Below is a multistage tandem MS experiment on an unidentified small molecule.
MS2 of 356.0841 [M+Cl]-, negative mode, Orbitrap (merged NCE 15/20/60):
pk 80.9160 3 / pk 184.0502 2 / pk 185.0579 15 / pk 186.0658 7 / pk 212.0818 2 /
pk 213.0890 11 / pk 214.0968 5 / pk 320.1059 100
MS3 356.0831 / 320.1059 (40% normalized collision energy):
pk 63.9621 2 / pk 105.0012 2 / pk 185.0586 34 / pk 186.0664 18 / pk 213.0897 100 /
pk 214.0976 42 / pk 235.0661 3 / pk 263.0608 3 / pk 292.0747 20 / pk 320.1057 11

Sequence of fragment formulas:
C15H19ClN3O3S-, minus ClH gives C15H18N3O3S-
FORMULA	C15H19N3O3S
SMILES	c1cc(-c2cccc(NS(=O)(=O)CCC)c2)nnc1OCC
